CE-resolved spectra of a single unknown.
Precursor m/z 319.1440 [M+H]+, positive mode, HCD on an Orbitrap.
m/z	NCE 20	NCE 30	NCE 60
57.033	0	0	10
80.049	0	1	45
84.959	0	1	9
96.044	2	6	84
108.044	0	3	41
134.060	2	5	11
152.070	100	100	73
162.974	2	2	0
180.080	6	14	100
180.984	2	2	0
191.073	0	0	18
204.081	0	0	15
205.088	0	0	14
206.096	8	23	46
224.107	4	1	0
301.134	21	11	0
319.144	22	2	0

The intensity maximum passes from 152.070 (C8H10NO2+) at low energy to 180.080 (C13H10N+) at high energy.
1. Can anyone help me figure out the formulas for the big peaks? 301.134 C20H17N2O+, 206.096 C15H12N+, 205.088 C15H11N+, 204.081 C15H10N+, 191.073 C14H9N+, 180.080 C13H10N+, 152.070 C8H10NO2+, 134.060 C8H8NO+
2. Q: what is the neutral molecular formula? C20H18N2O2
3. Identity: 1-(9H-carbazol-9-yl)-3-(pyridin-2-yloxy)propan-2-ol
4. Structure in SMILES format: OC(COc1ccccn1)Cn1c2ccccc2c2ccccc21
